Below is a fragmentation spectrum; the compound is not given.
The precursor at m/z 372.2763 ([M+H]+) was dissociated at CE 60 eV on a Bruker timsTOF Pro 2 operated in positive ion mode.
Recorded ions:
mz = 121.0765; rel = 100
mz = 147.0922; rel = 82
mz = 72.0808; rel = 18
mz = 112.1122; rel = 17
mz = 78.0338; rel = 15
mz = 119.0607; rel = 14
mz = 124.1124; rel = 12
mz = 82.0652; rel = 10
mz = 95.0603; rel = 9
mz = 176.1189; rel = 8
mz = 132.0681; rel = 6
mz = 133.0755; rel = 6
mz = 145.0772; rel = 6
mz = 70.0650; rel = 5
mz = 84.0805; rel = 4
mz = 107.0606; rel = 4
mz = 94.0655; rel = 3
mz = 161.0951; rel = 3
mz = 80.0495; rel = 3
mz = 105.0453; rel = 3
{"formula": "C21H33N5O", "smiles": "C=CCNC(=O)C(C)N1CCCC(CN2CCN(c3ccccn3)CC2)C1"}
